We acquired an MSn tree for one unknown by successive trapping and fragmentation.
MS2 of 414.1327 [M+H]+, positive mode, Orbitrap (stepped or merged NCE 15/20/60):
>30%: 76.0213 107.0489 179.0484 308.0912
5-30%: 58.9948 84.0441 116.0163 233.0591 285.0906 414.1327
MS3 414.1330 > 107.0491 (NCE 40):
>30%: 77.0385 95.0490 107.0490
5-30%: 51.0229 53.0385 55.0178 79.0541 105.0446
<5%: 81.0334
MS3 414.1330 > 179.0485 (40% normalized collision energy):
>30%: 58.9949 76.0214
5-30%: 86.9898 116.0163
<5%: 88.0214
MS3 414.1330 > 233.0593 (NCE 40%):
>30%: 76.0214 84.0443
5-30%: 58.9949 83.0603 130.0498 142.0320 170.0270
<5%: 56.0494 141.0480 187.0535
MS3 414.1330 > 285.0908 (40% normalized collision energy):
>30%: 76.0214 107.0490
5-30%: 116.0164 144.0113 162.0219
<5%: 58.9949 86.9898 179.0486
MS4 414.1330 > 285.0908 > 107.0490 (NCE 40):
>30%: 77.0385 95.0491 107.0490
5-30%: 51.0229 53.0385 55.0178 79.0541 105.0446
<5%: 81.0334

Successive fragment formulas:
C17H24N3O7S+ -(C10H17N3O6S)-> C7H7O+
C17H24N3O7S+ -(C12H13NO4)-> C5H11N2O3S+
C17H24N3O7S+ -(C9H11NO3)-> C8H13N2O4S+
C17H24N3O7S+ -(C5H7NO3)-> C12H17N2O4S+ -(C5H10N2O3S)-> C7H7O+
1. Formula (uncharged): C17H23N3O7S
2. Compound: S-(4-Hydroxybenzyl)glutathione
3. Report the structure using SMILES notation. NC(CCC(=O)NC(CSCc1ccc(O)cc1)C(=O)NCC(=O)O)C(=O)O
